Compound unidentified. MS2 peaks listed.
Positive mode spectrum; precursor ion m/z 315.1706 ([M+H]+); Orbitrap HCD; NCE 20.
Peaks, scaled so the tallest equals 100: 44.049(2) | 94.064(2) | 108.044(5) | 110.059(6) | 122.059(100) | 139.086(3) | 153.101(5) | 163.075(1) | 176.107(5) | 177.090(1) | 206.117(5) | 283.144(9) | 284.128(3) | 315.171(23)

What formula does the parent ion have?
C18H23N2O3+
Which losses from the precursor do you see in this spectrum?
CH4O (methanol) to 283.144
Formula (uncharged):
C18H22N2O3
Sum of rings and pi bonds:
9
Substructures:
amide; methoxy; benzene ring; pyridine
2D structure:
c1ccc(CCC(=O)N(C)Cc2cccnc2OC)cc1OC
Identified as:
3-(3-METHOXYPHENYL)-N-[(2-METHOXYPYRIDIN-3-YL)METHYL]-N-METHYLPROPANAMIDE
